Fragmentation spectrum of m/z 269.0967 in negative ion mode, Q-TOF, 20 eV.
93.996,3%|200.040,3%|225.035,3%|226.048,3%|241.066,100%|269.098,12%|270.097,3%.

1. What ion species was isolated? [M-H]-
2. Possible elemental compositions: C12H18N2O3S (+0.6 ppm), C9H16F2N2O5 (+4.6 ppm), C9H20Cl2N4O (+9.5 ppm); 29 CHNOPSFCl formulas within 10 ppm
3. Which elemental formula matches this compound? C12H18N2O3S
4. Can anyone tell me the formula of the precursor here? C12H17N2O3S-
5. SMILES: c1(S(=O)(=O)NC)ccc(NC2CCC2)cc1OC
